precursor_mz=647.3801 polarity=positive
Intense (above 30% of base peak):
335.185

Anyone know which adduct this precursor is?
[2M+Na]+
What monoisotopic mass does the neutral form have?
312.1950
Formula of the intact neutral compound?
C18H24N4O
Write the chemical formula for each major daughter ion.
335.185 C18H24N4NaO+
Instrument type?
Bruker timsTOF Pro 2
Collision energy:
20/40/60 eV combined
Collision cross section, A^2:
262.0
